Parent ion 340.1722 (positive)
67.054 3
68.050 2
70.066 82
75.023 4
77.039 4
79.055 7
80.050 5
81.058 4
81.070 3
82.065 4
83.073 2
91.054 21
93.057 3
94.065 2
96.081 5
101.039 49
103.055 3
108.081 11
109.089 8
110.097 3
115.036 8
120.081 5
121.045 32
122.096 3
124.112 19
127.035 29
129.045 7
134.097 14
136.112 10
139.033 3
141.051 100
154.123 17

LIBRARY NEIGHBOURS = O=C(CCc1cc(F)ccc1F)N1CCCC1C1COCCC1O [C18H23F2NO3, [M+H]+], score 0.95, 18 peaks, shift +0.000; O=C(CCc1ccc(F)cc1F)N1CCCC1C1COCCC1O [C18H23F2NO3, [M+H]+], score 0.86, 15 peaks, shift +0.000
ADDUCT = [M+H]+
CANDIDATE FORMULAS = C18H23F2NO3 (+1.0 ppm), C13H21N7O4 (-1.7 ppm), C21H25NOS (-2.2 ppm), C10H22FN7O5 (-5.1 ppm), C14H19F2N7O (+8.9 ppm); 35 CHNOPSFCl formulas within 10 ppm
FORMULA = C18H23F2NO3
FRAGMENTS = 154.123 C9H16NO+, 141.051 C8H7F2+, 127.035 C7H5F2+, 124.112 C8H14N+, 121.045 C8H6F+, 101.039 C8H5+, 91.054 C7H7+, 70.066 C4H8N+
SMILES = O=C(CCc1cccc(F)c1F)N1CCCC1C1COCCC1O
INSTRUMENT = Bruker timsTOF Pro 2
COLLISION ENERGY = 60 eV
CCS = 171.1
